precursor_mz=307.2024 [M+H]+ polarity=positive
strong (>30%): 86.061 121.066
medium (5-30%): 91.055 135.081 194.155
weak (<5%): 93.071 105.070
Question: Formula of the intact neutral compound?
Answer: C17H26N2O3
Question: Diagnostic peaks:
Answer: 91.055 = benzyl/tropylium
Question: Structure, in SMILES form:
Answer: COc1ccccc1CC(C)(C)CNC(=O)C1COCCN1
Question: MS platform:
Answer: Bruker timsTOF Pro 2
Question: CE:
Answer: 40 eV
Question: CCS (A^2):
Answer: 172.1
